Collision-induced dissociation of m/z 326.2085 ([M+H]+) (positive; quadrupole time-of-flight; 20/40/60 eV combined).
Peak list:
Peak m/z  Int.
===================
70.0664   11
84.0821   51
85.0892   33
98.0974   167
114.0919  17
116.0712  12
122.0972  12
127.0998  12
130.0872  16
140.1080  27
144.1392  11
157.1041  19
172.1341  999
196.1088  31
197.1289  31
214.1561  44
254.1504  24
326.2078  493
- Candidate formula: C16H27N3O4
- Compound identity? 6-(methoxymethyl)-2,2-dimethyl-4-{[5-(oxan-4-yl)-1,2,4-oxadiazol-3-yl]methyl}morpholine
- Canonical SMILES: COCC1CN(Cc2noc(C3CCOCC3)n2)CC(C)(C)O1
